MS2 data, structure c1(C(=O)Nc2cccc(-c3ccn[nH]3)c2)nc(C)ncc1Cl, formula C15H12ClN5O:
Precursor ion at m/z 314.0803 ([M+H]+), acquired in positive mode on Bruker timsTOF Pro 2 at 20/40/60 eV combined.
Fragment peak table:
85.979 3
89.040 12
90.035 3 C6H4N+
99.996 27
116.050 25
117.046 4
117.057 3
127.007 50 C5H4ClN2+
129.022 6 C5H6ClN2+
130.066 6
131.061 11
142.054 5
143.060 23 C9H7N2+
159.055 3
186.067 21 C10H8N3O+
186.077 3
260.094 7 C15H10N5+
273.054 6
296.070 100 C15H11ClN5+
314.081 73 C15H13ClN5O+
